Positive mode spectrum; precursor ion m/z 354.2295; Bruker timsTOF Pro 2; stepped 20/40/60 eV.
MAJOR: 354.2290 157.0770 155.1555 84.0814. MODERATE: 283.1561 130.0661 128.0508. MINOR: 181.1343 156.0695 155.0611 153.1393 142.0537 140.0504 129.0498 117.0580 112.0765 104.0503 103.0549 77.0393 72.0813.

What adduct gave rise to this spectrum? [M+H]+
Elemental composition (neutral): C20H27N5O
Substructures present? tertiary amine, urea, benzene ring, pyrrolidine, pyrazole
In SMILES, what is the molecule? O=C(NCc1cnn(-c2ccccc2)c1)N1CCCC1CN1CCCC1
